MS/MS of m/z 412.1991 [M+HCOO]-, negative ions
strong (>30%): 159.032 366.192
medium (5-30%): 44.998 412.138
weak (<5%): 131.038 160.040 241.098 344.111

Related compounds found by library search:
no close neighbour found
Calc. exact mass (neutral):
367.2008
Which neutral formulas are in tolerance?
C20H25N5O2 (+0.2 ppm), C17H29ClF3N3 (+1.9 ppm), C14H31Cl2N7 (-2.5 ppm), C19H29NO6 (+3.8 ppm), C19H30ClN3O2 (-4.8 ppm); 18 CHNOPSFCl formulas within 5 ppm
Suggest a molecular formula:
C20H25N5O2
What's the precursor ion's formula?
C21H26N5O4-
Can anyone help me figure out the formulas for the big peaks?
366.192 C20H24N5O2-; 159.032 C9H5NO2-
Rings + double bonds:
11
State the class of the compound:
Quinolones and derivatives
Report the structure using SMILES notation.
O=c1ccc2cc(OCCCCc3nnnn3C3CCCCC3)ccc2[nH]1
Proposed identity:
3,4-Dehydro Cilostazol
Instrument:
Orbitrap ID-X
Energy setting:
stepped or merged NCE 20/45/60
